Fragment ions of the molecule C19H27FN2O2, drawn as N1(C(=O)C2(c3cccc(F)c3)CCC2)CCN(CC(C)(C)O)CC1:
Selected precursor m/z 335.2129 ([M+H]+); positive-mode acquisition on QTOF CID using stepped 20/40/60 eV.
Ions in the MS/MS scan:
ABUNDANT (over 30%): 335.214, 317.203, 149.077, 121.045, 109.045. LESS ABUNDANT (5 to 30%): 134.053, 129.070, 101.039.
Ion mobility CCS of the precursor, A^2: 181.3
